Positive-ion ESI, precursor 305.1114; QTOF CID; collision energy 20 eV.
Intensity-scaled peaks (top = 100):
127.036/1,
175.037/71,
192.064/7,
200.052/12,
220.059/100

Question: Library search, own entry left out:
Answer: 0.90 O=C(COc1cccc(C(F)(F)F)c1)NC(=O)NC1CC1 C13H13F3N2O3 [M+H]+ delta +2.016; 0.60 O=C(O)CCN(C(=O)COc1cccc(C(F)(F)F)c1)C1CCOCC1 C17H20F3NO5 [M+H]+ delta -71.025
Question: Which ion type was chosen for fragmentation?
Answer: [M+H]+
Question: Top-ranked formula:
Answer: C13H15F3N2O3
Question: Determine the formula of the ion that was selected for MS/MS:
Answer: C13H16F3N2O3+
Question: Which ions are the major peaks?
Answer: 220.059 C9H9F3NO2+; 200.052 C9H8F2NO2+; 175.037 C8H6F3O+
Question: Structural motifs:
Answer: amide; imide; urea; benzene ring; trifluoromethyl
Question: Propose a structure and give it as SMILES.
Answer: CCCNC(=O)NC(=O)COc1cccc(C(F)(F)F)c1
Question: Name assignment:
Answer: 3-propyl-1-{2-[3-(trifluoromethyl)phenoxy]acetyl}urea
